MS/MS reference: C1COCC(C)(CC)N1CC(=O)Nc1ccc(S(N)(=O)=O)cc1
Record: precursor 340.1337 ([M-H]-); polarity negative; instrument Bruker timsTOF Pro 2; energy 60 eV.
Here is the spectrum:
No.	Peak m/z	Relative %	Annotation
1	77.9662	33	NO2S-
2	78.9738	48	HNO2S-
3	92.0516	34	C6H6N-
4	118.0296	100	C7H4NO-
5	132.0457	26	C8H6NO-
6	171.0241	23
7	181.9932	32	C7H4NO3S-
8	211.0191	72	C8H7N2O3S-
CCS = 186.7
